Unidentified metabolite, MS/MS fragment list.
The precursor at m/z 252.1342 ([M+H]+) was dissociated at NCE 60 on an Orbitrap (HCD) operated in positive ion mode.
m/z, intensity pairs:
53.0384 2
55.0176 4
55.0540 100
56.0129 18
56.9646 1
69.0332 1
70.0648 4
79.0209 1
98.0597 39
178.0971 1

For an [M+H]+ ion, the uncharged species has mass 252.1342 - 1.0073 = 251.1269 Da.
Exam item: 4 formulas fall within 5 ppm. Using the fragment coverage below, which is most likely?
C12H17N3O3 -0.3 ppm, 99%
C7H18ClN7O +3.1 ppm, 98%
C9H18FN3O4 -4.8 ppm, 98%
Given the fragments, C12H17N3O3 is the most plausible formula (-0.3 ppm; RDBE 6).
Fragment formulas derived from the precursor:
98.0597 C5H8NO+, loss of C7H10N2O2
70.0648 C4H8N+, loss of C8H10N2O3; pyrrolinium (proline/pyrrolidine immonium)
56.0129 C2H2NO+, loss of C10H16N2O2
55.0540 C4H7+, loss of C8H11N3O3
55.0176 C3H3O+, loss of C9H15N3O2
Bond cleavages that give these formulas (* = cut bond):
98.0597 *C(=O)N1CCCC1
70.0648 *N1CCCC1
55.0540 *CCCC*
Record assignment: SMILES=O=C(c1nnc(C2CCOCC2)o1)N1CCCC1; formula=C12H17N3O3
